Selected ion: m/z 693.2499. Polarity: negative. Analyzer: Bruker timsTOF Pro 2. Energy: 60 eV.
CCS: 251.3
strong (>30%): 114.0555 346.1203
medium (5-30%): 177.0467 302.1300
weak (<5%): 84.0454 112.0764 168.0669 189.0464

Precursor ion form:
[2M-H]-
Neutral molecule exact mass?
347.1281
What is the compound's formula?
C17H18FN3O4
Label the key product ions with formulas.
346.1203 C17H17FN3O4-; 189.0464 C10H6FN2O-; 177.0467 C9H6FN2O-; 114.0555 C5H8NO2-
Can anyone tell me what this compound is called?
1-{4-[3-(4-fluorophenyl)-1,2,4-oxadiazol-5-yl]butanoyl}pyrrolidine-3-carboxylic acid
Structural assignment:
O=C(O)C1CCN(C(=O)CCCc2nc(-c3ccc(F)cc3)no2)C1
